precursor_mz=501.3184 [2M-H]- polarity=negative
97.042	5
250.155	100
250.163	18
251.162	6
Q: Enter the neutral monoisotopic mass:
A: 251.1634
Q: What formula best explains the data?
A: C13H21N3O2
Q: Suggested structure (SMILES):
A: Cn1cc(C(=O)NC2CCC(C)(C)CC2)[nH]c1=O
Q: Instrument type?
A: Bruker timsTOF Pro 2
Q: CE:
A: stepped 20/40/60 eV
Q: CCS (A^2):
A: 232.4
